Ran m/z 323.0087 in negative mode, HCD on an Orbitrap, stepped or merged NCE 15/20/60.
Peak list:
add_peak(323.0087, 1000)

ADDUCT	[M+Cl]-
NEUTRAL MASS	288.0380
CANDIDATE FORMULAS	C10H9FN2O7 (-0.3 ppm), C11H13FN2O2S2 (-3.3 ppm), C7H10F2N2O8 (-4.2 ppm), C11H10F2N2O3S (+4.4 ppm); 25 CHNOPSFCl formulas within 5 ppm
FORMULA	C11H10F2N2O3S
